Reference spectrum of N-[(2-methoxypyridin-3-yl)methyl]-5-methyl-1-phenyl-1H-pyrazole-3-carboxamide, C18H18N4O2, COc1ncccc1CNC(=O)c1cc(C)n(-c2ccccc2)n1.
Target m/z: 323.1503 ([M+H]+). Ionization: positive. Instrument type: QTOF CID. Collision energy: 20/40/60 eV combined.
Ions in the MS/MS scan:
msms <- data.frame(mz = c(91.055, 92.050, 94.066, 117.058, 122.061, 159.092, 185.072, 323.151),
  intensity = c(5, 71, 13, 5, 51, 11, 20, 100))
CCS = 178.0
